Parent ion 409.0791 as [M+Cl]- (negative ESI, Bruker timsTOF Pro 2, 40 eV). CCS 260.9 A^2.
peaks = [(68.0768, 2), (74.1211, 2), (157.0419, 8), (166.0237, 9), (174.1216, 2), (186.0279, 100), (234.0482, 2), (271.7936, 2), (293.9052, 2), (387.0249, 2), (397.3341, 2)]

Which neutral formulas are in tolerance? C17H13F3N6O (-1.6 ppm), C17H18F4N2OS (+5.6 ppm), C11H21Cl2F5N4 (+9.0 ppm), C10H15F5N8S (+9.7 ppm); 140 CHNOPSFCl formulas within 10 ppm
What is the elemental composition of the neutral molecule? C17H13F3N6O
Annotated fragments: 186.0279 C7H3F3N3-
Which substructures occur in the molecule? nitrile, urea, benzene ring, pyridine, trifluoromethyl
Structure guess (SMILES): N#Cc1cccc(CNC(=O)NCc2nnc3ccc(C(F)(F)F)cn23)c1
